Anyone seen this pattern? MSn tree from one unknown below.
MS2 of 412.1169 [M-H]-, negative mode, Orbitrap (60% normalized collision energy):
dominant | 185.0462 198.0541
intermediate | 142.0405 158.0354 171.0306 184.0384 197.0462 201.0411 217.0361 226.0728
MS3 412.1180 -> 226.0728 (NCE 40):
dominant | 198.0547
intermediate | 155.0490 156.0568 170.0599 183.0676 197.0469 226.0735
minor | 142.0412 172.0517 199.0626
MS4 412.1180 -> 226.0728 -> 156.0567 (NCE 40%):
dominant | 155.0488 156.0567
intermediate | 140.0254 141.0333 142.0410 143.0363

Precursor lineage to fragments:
C20H19ClN5O3- -(C9H11ClO2)-> C11H8N5O- -(C2H2N2O)-> C9H6N3-
{"formula": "C20H20ClN5O3", "smiles": "CC(c1ccccc1Cl)N1CCN(c2cc3nc[nH]c(=O)c3cc2[N+](=O)[O-])CC1"}
